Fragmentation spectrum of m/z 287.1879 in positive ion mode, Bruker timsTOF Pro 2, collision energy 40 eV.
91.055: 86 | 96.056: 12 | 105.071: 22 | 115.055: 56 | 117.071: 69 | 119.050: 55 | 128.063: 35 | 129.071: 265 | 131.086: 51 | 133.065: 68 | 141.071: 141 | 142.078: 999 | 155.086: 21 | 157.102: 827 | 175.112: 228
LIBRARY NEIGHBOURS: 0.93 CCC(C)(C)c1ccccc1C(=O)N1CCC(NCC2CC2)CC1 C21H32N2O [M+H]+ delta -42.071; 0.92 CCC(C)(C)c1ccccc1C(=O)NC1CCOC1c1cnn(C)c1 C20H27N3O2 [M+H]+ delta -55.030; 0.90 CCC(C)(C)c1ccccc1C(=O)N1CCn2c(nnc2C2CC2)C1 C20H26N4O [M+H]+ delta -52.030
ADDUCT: [M+H]+
FORMULA: C16H22N4O
DIAGNOSTIC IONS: 91.055 = benzyl/tropylium
SMILES: CC(NC(=O)c1ccccc1CC(C)(C)C)c1nc[nH]n1
